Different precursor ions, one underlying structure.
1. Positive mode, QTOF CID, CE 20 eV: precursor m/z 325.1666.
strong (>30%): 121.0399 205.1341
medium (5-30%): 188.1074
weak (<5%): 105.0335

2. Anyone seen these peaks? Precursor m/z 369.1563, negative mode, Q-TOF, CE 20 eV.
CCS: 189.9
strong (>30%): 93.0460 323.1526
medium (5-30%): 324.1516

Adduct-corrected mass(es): 324.1593 from 325.1666 as [M+H]+; 324.1581 from 369.1563 as [M+HCOO]-.
What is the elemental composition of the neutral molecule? C18H20N4O2
Q: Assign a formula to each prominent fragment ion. from the [M+HCOO]- precursor, 323.1526 C18H19N4O2-; 93.0460 C5H5N2-
Top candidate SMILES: O=C(Nc1ccncc1)NC1CCCN(C(=O)c2ccccc2)C1
